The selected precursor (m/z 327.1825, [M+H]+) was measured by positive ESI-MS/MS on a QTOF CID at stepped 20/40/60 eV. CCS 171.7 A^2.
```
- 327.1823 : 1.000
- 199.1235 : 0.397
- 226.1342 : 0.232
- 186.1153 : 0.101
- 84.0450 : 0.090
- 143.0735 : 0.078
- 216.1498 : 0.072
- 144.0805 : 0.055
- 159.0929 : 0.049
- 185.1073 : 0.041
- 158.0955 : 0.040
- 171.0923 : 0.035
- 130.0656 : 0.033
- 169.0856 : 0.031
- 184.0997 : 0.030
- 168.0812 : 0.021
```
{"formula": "C18H22N4O2", "fragments": "226.1342 C14H16N3+, 216.1498 C13H18N3+, 199.1235 C13H15N2+, 186.1153 C12H14N2+, 159.0929 C10H11N2+, 144.0805 C10H10N+, 143.0735 C10H9N+, 84.0450 C4H6NO+", "smiles": "Cc1cc(C)n(-c2ccc(CCNC(=O)C3CCC(=O)N3)cc2)n1"}
